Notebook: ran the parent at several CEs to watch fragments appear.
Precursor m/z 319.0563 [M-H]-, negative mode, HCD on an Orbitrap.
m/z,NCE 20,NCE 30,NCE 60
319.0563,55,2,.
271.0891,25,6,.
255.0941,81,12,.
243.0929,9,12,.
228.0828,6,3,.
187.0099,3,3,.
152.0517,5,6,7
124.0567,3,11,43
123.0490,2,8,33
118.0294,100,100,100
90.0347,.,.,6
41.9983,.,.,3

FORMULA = C15H13FN2O3S
SMILES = Cc1ccc(NS(=O)(=O)Cc2noc3ccccc23)cc1F
